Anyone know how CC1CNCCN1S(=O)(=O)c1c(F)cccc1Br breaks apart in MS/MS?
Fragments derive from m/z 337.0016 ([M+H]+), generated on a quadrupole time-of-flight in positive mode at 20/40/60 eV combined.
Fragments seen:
| m/z | rel. int. | ion |
|---|---|---|
| 337.0020 | 999 | C11H15BrFN2O2S+ |
| 85.0768 | 771 | C4H9N2+ |
| 99.0924 | 103 | C5H11N2+ |
| 100.1000 | 77 | C5H12N2+ |
| 172.9406 | 59 | C6H3BrF+ |
| 236.9018 | 49 | C6H3BrFO2S+ |
| 279.9437 | 24 | C8H8BrFNO2S+ |
| 188.9351 | 23 |  |
